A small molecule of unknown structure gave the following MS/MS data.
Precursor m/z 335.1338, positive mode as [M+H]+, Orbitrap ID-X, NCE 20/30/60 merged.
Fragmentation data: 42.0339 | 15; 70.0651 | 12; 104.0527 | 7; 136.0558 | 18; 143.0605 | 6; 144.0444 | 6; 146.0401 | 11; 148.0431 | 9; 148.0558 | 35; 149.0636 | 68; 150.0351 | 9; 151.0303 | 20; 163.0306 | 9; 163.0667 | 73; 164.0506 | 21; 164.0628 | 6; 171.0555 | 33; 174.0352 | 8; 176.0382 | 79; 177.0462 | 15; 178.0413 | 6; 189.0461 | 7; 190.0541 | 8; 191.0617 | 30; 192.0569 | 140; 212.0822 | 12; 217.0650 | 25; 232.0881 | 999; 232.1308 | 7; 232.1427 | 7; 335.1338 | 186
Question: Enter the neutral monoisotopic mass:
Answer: 334.1264
Question: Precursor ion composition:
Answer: C16H20FN4OS+
Question: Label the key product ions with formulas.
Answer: 232.0881 C12H11FN3O+, 176.0382 C9H5FN2O+, 163.0667 C9H8FN2+
Question: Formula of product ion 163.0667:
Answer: C9H8FN2+
Question: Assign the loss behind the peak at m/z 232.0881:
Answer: C4H9NS
Question: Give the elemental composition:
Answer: C16H19FN4OS
Question: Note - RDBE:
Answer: 9
Question: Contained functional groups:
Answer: urea; thioether; benzene ring; pyrazole; aryl fluoride
Question: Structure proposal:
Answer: Cc1cc(C)n(-c2ccc(NC(=O)N3CCSCC3)cc2F)n1
